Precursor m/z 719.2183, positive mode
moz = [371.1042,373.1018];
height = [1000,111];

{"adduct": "[2M+Na]+", "formula": "C17H20N2O4S", "rdbe": "9", "instrument": "Bruker timsTOF Pro 2", "collision_energy": "20 eV", "ccs": "272.9"}
